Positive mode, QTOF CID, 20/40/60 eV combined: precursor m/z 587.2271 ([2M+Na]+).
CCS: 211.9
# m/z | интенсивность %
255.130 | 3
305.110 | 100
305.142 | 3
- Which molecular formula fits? C11H17F3N2O3
- Assign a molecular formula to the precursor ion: C22H34F6N4NaO6+
